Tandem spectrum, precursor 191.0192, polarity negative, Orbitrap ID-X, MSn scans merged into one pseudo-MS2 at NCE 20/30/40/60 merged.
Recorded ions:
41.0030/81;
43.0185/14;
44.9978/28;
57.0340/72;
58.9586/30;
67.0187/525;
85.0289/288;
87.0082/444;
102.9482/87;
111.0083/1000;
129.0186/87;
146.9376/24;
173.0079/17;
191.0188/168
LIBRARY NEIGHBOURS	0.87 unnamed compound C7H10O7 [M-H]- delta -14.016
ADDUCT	[M-H]-
FORMULA	C6H8O7
FRAGMENTS	129.0186 C5H5O4-, 111.0083 C5H3O3-, 87.0082 C3H3O3-, 85.0289 C4H5O2-, 67.0187 C4H3O-, 57.0340 C3H5O-, 41.0030 C2HO-
RDBE	3
CLASS	Carboxylic acids and derivatives / Tricarboxylic acids and derivatives
NP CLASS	Fatty acids / Fatty Acids and Conjugates / Hydroxy fatty acids
NAME	citric acid
SMILES	O=C(O)CC(O)(CC(=O)O)C(=O)O
REPORTED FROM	Caenorhabditis elegans, Aronia melanocarpa, Vaccinium macrocarpon and others
